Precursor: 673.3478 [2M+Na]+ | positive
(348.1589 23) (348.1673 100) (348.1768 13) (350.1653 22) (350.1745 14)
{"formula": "C19H23N3O2", "precursor_ion": "C38H46N6NaO4+", "instrument": "Bruker timsTOF Pro 2", "collision_energy": "60 eV", "ccs": "262.9"}
